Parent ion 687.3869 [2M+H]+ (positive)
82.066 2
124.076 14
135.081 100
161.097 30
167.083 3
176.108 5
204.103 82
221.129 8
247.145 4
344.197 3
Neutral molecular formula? C19H25N3O3. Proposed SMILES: COc1ccc2c(c1)CCCN(C(=O)NC(C)c1c(C)noc1C)C2. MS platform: Bruker timsTOF Pro 2. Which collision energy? 60 eV. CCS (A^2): 251.3.
